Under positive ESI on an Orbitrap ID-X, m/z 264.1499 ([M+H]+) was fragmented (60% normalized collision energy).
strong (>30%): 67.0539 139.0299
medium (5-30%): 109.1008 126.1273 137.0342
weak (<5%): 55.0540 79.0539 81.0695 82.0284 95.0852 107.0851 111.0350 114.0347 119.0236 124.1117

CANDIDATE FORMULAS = C17H17N3 (+1.4 ppm), C14H18FN3O (-2.9 ppm), C7H15F2N9 (+2.9 ppm), C9H21N5O2S (+3.9 ppm); 5 CHNOPSFCl formulas within 5 ppm
FORMULA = C14H18FN3O
GROUPS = urea, pyridine, piperidine, aryl fluoride
SMILES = O=C(Nc1ccc(F)nc1)N1CC2CCCC(C2)C1
